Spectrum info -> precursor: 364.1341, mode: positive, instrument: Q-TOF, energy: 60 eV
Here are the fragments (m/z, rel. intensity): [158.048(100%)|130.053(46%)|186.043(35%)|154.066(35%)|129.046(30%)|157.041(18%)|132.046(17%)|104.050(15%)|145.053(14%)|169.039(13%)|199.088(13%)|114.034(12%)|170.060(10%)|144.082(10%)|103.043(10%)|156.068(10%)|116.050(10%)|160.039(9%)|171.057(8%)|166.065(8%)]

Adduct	[M+H]+
Formula	C17H21N3O4S
Groups	amide; phenol; sulfonamide; benzene ring; pyridine
Smiles	C=CCNC(=O)c1cc(O)nc2ccc(S(=O)(=O)N(CC)CC)cc12
Name	6-(diethylsulfamoyl)-2-hydroxy-N-(prop-2-en-1-yl)quinoline-4-carboxamide
